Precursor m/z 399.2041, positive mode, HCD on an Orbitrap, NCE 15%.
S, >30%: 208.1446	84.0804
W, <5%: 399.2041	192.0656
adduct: [M+H]+
neutral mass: 398.1954
candidate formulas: C12H28FN8O4P (+3.3 ppm), C21H26N4O4 (+3.6 ppm), C16H32F2N4OS2 (-4.4 ppm), C23H30ClF3 (-5.0 ppm); 41 CHNOPSFCl formulas within 5 ppm
formula: C21H26N4O4
fragments: 208.1446 C11H18N3O+; 192.0656 C10H10NO3+; 84.0804 C5H10N+
diagnostic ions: 84.0804 = tetrahydropyridinium (piperidine type)
smiles: COc1cccc(C(=O)NCC(=O)N2CCCCC2c2nnc(C3CCC3)o2)c1
